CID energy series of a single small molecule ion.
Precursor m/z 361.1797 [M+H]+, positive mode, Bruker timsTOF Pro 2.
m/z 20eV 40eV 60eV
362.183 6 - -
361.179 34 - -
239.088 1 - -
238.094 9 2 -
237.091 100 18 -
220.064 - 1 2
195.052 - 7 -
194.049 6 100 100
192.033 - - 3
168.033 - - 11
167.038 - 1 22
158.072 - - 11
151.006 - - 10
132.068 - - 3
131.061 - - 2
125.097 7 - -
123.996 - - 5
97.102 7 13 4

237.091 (C11H14ClN4+) dominates at low energy and 194.049 (C9H9ClN3+) at high energy.
FRAGMENTS: 237.091 C11H14ClN4+, 194.049 C9H9ClN3+, 168.033 C7H7ClN3+, 167.038 C8H8ClN2+, 158.072 C9H8N3+, 97.102 C7H13+
FORMULA: C19H25ClN4O
SMILES: Cc1nc(N2CCN(C(=O)CC3CCCCC3)CC2)c(Cl)cc1C#N
